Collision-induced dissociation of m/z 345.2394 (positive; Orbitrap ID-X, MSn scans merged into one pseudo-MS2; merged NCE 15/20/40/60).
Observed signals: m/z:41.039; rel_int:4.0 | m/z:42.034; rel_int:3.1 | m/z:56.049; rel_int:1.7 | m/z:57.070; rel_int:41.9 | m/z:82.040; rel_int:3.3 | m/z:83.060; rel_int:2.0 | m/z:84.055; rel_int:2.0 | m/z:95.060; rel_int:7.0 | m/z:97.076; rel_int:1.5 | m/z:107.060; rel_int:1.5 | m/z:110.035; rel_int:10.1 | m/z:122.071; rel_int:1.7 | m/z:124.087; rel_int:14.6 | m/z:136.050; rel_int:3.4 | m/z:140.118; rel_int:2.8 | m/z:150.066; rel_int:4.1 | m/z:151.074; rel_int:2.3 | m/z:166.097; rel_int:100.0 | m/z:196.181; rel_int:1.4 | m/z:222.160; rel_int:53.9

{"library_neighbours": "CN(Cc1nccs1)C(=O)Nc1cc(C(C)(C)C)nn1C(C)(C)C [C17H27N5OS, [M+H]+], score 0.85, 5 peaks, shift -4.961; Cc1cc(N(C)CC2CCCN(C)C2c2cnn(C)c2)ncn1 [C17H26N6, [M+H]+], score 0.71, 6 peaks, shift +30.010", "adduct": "[M+H]+", "candidate_formulas": "C18H36N2S2 (+0.4 ppm), C18H28N6O (-1.0 ppm), C23H30F2 (+1.6 ppm), C15H29FN6O2 (-4.3 ppm), C20H37ClS (+4.9 ppm); 10 CHNOPSFCl formulas within 5 ppm", "formula": "C18H28N6O", "smiles": "n1c(C(C)(C)C)cc(NC(=O)NCc2ccnc(C)n2)n1C(C)(C)C"}
